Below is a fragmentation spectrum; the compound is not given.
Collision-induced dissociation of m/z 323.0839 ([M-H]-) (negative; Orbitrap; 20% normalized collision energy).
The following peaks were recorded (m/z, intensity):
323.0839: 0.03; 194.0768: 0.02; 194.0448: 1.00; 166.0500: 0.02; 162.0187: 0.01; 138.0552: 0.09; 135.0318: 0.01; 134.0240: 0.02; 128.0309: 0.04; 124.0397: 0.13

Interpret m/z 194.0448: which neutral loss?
C6H5F2N
Formula:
C15H14F2N2O4
What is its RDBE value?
9
Structure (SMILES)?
c1cc(NC(=O)Cn2cc(OC)c(=O)cc2CO)c(F)cc1F
